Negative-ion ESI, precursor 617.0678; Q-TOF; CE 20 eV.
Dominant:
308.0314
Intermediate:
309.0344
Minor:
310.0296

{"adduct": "[2M-H]-", "neutral_mass": "309.0380", "formula": "C12H11ClF3NO3"}
